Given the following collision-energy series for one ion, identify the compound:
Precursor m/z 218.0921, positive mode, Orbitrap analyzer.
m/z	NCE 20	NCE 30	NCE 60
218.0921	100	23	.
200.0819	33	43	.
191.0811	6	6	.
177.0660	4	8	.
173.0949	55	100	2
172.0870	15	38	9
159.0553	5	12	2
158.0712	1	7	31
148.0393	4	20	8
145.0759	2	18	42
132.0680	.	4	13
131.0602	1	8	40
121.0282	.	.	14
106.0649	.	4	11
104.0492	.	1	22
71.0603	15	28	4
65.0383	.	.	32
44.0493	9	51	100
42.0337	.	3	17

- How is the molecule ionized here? [M+H]+
- What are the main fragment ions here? 200.0819 C11H10N3O+; 173.0949 C10H11N3+; 172.0870 C10H10N3+; 158.0712 C9H8N3+; 121.0282 C7H5O2+; 104.0492 C7H6N+
- Predicted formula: C11H11N3O2
- Give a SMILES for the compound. c1(Nc2cnn(C)c2)cccc(C(=O)O)c1
